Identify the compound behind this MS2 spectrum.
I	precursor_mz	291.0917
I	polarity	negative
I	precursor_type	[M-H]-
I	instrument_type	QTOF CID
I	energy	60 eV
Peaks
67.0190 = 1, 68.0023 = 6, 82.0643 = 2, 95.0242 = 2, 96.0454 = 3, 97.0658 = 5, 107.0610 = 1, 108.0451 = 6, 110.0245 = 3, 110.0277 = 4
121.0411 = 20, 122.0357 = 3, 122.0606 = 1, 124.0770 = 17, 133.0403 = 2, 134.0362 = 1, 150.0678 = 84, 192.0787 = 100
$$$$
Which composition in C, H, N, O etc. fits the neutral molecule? C13H16N4O2S
Functional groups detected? amide; piperidine; pyrrolidine
Structure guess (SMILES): c1(C2CC2)nsc(NC(=O)C23CC2CN(C(C)=O)C3)n1
Compound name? 3-acetyl-N-(3-cyclopropyl-1,2,4-thiadiazol-5-yl)-3-azabicyclo[3.1.0]hexane-1-carboxamide
